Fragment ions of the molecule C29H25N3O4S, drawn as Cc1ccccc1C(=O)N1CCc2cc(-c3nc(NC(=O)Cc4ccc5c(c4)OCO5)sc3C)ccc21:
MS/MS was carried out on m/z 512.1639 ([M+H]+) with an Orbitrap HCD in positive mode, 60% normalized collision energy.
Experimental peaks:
<mz_array>91.0538 109.0643 119.0486 135.0436 230.0747 350.1320</mz_array>
<intensity_array>9.3 3.8 100.0 18.8 4.3 9.7</intensity_array>
<annotation>"C7H7+" "C7H9O+" "C8H7O+" "C8H7O2+" "C12H12N3S+" "C20H20N3OS+"</annotation>
